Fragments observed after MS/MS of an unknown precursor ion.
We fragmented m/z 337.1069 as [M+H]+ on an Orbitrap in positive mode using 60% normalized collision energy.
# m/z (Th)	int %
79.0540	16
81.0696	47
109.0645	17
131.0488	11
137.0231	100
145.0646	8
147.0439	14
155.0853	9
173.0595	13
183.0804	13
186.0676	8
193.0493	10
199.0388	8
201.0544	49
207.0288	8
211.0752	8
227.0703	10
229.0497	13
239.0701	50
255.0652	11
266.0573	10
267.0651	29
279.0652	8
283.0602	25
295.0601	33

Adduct [M+H]+ -> M = 337.1069 - 1.0073 = 336.0996 Da
Within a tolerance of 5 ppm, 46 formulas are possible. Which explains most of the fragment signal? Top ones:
C18H18F2O2S +0.2 ppm, 100%
C20H16O5 -0.4 ppm, 100%
C10H14F2N6O5 +0.7 ppm, 98%
C13H16N6O3S -2.5 ppm, 100%
Rather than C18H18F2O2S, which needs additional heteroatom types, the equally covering C20H16O5 is selected (-0.4 ppm, RDBE 13).
Going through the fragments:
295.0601 C17H11O5+, loss of C3H6
267.0651 C16H11O4+, loss of C4H6O
266.0573 C16H10O4+, loss of C4H7O
255.0652 C15H11O4+, loss of C5H6O
173.0595 C11H9O2+, loss of C9H8O3
147.0439 C9H7O2+, loss of C11H10O3
131.0488 C9H7O+, loss of C11H10O4
Portions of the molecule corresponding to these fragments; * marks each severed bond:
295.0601 *C=Cc1c(O*)ccc(-c2coc3cc(O)ccc3c2=O)c1O
255.0652 *c1ccc(-c2coc3cc(O)ccc3c2=O)c(O)c1*
173.0595 *c1ccc2c(c1O)C=CC(C)(C)O2
147.0439 *c1ccc2c(=O)c(*)coc2c1
Assign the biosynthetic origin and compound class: Shikimates and Phenylpropanoids / Isoflavonoids / Isoflavones
Give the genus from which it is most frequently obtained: Glycyrrhiza
Solution: Glabrone (C20H16O5), SMILES CC1(C)C=Cc2c(ccc(-c3coc4cc(O)ccc4c3=O)c2O)O1.
